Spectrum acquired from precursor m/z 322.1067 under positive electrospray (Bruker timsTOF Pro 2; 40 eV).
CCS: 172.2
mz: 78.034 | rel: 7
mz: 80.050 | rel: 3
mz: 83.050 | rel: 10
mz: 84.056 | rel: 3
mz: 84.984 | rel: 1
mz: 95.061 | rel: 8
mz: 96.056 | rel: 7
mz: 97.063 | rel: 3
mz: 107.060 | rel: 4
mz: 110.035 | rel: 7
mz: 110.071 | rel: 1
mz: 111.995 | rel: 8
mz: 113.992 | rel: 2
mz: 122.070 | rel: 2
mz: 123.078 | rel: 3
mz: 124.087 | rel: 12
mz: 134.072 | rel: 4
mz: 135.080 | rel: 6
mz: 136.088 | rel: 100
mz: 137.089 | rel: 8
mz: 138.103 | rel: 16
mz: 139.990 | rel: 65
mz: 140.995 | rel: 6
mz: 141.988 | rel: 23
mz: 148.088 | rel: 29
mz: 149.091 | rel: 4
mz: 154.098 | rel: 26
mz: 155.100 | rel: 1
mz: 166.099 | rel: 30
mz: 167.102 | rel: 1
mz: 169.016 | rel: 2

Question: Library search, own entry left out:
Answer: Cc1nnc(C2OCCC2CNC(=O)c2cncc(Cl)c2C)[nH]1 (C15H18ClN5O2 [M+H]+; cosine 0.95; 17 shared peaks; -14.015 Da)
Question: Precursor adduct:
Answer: [M+H]+
Question: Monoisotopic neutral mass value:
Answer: 321.0993
Question: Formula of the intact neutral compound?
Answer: C14H16ClN5O2
Question: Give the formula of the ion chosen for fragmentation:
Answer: C14H17ClN5O2+
Question: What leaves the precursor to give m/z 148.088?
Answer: C6H7ClN2O2
Question: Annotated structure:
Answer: Cc1nnc(C2OCCC2CNC(=O)c2ccncc2Cl)[nH]1
